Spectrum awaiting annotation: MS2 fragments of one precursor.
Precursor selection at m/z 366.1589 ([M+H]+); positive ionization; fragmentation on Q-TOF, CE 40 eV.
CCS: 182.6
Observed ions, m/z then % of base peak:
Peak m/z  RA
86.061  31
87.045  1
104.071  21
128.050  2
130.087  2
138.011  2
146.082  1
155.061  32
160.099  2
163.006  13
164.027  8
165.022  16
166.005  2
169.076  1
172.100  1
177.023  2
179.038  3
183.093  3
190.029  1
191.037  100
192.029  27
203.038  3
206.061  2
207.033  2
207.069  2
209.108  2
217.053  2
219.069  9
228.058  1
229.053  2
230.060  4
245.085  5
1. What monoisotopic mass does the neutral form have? 365.1506
2. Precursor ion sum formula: C18H25ClN3O3+
3. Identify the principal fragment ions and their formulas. 219.069 C12H12ClN2+, 191.037 C10H8ClN2+, 165.022 C8H6ClN2+, 164.027 C9H7ClN+, 163.006 C8H4ClN2+, 155.061 C10H7N2+, 104.071 C4H10NO2+, 86.061 C4H8NO+
4. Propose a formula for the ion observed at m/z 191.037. C10H8ClN2+
5. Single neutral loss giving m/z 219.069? C6H13NO3
6. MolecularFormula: C18H24ClN3O3
7. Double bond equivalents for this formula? 8
8. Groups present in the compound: amide; aniline nitrogen; nitrile; benzene ring; morpholine; aryl chloride
9. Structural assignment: C(#N)c1cccc(Cl)c1N1CC(COCC(=O)N(C)C)OC(C)(C)C1
